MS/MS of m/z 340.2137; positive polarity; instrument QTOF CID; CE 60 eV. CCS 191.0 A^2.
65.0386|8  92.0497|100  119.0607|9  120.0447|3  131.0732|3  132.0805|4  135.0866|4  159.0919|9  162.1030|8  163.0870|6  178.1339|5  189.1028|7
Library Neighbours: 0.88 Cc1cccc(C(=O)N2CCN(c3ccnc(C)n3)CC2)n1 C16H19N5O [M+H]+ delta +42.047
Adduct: [M+H]+
Neutral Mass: 339.2059
Candidate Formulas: C16H34FNOS2 (-0.5 ppm), C19H25N5O (+1.5 ppm), C11H29N7O3S (+3.4 ppm), C14H31FN3O3P (-6.7 ppm); 22 CHNOPSFCl formulas within 10 ppm
Formula: C19H25N5O
Fragments: 159.0919 C10H11N2+, 119.0607 C7H7N2+, 92.0497 C6H6N+
Smiles: Cc1cccc(C(=O)N2CCN(c3cc(C)nc(C(C)C)n3)CC2)n1
